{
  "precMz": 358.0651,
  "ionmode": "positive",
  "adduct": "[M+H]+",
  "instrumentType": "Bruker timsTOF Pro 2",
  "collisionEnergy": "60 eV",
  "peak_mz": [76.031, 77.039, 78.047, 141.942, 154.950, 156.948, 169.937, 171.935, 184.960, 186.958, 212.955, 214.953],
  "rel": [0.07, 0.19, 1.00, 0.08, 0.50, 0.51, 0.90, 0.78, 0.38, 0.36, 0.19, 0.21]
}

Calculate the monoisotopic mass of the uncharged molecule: 357.0576. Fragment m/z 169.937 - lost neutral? C9H18NO3. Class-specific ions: 77.039 = phenyl. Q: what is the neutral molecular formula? C15H20BrNO4. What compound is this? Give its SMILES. Brc1ccc(OC)cc1C(=O)NC(C)(CCC)C(=O)OC.
